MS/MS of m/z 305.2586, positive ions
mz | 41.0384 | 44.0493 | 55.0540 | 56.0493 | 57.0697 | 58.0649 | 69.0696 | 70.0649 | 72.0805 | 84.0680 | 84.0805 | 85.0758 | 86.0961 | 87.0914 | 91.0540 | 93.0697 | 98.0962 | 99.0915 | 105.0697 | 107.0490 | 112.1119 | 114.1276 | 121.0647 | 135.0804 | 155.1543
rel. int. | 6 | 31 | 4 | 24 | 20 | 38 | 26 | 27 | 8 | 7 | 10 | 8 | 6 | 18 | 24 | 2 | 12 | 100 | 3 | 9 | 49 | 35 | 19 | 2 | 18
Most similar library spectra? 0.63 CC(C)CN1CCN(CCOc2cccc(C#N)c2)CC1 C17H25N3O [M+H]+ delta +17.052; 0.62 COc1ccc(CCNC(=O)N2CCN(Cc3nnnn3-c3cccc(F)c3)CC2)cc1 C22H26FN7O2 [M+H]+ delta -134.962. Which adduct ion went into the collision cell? [M+H]+. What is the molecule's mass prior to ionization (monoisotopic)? 304.2515. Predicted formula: C19H32N2O. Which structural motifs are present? secondary amine; tertiary amine; benzene ring; piperazine. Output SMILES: CC(C)(C)c1ccccc1OCCCCCN1CCNCC1. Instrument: Orbitrap ID-X. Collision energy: NCE 60.
